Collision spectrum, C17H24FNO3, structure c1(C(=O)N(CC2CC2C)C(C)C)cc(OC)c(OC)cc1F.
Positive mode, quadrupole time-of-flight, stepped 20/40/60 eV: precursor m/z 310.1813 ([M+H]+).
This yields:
139.020 4 C7H4FO2+
140.028 8 C7H5FO2+
142.044 5 C7H7FO2+
183.046 100 C9H8FO3+
200.073 4 C9H11FNO3+
242.119 9 C12H17FNO3+
268.135 5 C14H19FNO3+
310.182 33 C17H25FNO3+
CCS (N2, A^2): 173.3
